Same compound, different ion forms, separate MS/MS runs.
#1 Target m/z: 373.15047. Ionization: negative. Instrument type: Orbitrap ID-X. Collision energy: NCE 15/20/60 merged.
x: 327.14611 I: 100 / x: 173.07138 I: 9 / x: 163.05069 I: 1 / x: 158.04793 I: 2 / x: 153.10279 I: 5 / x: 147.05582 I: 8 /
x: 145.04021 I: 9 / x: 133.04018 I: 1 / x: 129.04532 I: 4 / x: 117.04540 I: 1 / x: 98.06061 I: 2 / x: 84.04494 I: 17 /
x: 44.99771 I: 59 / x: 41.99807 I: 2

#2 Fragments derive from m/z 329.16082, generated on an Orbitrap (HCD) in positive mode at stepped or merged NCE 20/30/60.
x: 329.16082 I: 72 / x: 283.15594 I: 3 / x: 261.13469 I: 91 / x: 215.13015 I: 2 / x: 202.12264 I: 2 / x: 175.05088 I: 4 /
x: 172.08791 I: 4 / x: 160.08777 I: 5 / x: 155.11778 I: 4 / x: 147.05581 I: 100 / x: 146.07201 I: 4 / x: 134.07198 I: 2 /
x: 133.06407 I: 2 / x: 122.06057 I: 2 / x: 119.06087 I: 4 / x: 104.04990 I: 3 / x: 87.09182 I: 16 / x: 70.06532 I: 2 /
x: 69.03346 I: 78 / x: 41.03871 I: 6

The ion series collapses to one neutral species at 328.1523 from 373.15047 as [M+HCOO]-, 328.1535 from 329.16082 as [M+H]+.
Composition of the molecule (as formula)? C17H20N4O3. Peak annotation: from the [M+H]+ precursor, 261.13469 C13H17N4O2+; 147.05581 C8H7N2O+; 87.09182 C4H11N2+; 69.03346 C4H5O+; 41.03871 C3H5+. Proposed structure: O=C1CC(C(=O)N2CCN(C(=O)C3CC3)CC2)c2cccnc2N1.
